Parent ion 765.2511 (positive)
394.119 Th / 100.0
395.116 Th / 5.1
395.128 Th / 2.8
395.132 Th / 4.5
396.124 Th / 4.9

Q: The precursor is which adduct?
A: [2M+Na]+
Q: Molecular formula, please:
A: C19H21N3O3S
Q: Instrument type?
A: Bruker timsTOF Pro 2
Q: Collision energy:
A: 40 eV
Q: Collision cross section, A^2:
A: 254.4
